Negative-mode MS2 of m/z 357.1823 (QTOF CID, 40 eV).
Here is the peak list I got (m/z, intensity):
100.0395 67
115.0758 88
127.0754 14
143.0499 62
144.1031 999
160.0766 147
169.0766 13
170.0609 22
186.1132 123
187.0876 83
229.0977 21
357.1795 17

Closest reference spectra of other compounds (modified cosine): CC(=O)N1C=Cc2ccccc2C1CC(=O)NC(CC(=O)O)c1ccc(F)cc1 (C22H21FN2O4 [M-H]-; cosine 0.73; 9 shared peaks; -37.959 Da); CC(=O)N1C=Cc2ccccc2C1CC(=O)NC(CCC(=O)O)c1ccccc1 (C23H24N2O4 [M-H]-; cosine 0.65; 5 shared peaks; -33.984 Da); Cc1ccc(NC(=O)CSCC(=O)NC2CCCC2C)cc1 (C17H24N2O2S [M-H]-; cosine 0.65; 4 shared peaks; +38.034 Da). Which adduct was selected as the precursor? [M-H]-. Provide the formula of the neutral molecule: C20H26N2O4. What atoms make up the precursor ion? C20H25N2O4-. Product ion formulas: 187.0876 C11H11N2O-; 186.1132 C9H16NO3-; 160.0766 C10H10NO-; 144.1031 C7H14NO2-; 143.0499 C10H7O-; 115.0758 C6H11O2-; 100.0395 C4H6NO2-. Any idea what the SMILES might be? CC(=O)N1C=Cc2ccccc2C1CC(=O)NCC(CC(C)C)C(=O)O.
